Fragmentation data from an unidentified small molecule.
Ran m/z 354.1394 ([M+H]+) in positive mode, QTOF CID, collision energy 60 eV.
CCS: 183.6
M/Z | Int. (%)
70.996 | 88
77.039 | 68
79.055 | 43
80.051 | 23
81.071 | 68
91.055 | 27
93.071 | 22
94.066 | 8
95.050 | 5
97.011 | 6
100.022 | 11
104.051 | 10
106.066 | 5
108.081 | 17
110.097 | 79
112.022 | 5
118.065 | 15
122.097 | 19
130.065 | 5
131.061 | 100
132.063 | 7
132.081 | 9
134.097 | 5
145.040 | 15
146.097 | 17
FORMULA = C18H19N5OS
SMILES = N1(Cc2csnn2)CC2CCCC2(c2nc(-c3ccccc3)no2)C1
